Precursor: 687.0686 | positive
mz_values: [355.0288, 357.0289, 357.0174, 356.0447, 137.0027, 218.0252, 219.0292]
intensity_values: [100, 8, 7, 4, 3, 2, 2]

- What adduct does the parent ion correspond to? [2M+Na]+
- Candidate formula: C14H12N4O2S2
- Structure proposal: Cn1cnnc1SCc1csc(-c2ccc3c(c2)OCO3)n1
- Which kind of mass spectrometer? Bruker timsTOF Pro 2
- Energy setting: 60 eV
- Collision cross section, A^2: 231.7
